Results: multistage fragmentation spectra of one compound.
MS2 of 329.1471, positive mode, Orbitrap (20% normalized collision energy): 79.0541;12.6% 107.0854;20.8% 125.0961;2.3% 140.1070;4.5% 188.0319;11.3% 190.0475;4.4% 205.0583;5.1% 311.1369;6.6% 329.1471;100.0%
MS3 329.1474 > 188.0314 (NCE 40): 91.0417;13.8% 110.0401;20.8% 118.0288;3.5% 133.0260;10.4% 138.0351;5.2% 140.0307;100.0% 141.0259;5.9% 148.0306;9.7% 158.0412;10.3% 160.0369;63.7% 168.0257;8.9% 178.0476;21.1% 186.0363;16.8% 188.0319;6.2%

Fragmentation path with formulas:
C16H20F3N2O2+ -(C8H15NO)-> C8H5F3NO+
1. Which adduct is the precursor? [M+H]+
2. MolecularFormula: C16H19F3N2O2
3. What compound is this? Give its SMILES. Cc1nc(C(F)(F)F)ccc1C(=O)N1CCC(O)C12CCCC2
